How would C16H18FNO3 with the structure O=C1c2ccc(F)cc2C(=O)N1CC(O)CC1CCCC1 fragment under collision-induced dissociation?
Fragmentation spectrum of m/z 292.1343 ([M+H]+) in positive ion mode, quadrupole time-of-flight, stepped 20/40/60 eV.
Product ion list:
# Product m/z|Int. %|Annotation
67.0541|16|C5H7+
75.0265|4|
95.0274|4|C6H4F+
109.1010|26|C8H13+
120.0215|6|
120.0250|4|C7H3FN+
122.0165|5|C7H3FO+
123.0239|4|C7H4FO+
148.0154|5|
148.0183|12|
151.0198|14|C8H4FO2+
151.0239|4|
166.0306|22|C8H5FNO2+
178.0300|100|C9H5FNO2+
274.1240|15|C16H17FNO2+
CCS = 166.8
